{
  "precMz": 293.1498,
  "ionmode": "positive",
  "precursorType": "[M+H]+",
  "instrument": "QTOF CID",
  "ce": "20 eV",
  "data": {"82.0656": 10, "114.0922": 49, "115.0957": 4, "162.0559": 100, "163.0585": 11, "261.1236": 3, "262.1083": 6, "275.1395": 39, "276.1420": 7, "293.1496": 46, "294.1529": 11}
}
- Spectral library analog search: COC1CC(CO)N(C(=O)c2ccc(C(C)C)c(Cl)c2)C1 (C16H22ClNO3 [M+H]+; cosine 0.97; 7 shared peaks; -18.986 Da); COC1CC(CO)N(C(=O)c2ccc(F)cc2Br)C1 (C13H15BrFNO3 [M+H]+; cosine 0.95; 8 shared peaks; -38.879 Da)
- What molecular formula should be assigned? C15H20N2O4
- Identify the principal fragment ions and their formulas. 275.1395 C15H19N2O3+; 162.0559 C9H8NO2+; 114.0922 C6H12NO+
- Enter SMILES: CNC(=O)c1cccc(C(=O)N2CC(OC)CC2CO)c1
- Identified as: 3-[(2S,4S)-2-(hydroxymethyl)-4-methoxypyrrolidine-1-carbonyl]-N-methylbenzamide
